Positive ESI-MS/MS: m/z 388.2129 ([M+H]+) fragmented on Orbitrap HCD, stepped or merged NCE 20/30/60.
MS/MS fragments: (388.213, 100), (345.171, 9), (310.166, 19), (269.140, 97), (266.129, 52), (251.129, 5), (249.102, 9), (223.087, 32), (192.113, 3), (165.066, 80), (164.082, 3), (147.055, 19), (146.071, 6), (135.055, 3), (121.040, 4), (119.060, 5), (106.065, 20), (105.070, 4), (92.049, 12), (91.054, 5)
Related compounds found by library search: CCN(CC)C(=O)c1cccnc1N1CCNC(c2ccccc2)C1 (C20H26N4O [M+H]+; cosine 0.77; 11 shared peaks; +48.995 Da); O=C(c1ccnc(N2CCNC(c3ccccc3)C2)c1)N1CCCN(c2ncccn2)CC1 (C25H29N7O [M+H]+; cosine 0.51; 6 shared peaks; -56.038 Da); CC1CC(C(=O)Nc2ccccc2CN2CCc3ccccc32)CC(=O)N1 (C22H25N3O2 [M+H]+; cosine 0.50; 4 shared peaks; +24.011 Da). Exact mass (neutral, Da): 387.2059. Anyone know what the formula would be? C23H25N5O. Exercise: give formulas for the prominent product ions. 269.140 C15H17N4O+; 266.129 C16H16N3O+; 223.087 C14H11N2O+; 147.055 C8H7N2O+; 106.065 C7H8N+. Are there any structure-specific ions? 91.054 = benzyl/tropylium. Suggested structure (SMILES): O=C(NCCc1cccnc1)c1cccnc1N1CCNC(c2ccccc2)C1. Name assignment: 2-(3-PHENYLPIPERAZIN-1-YL)-N-[2-(PYRIDIN-3-YL)ETHYL]PYRIDINE-3-CARBOXAMIDE.
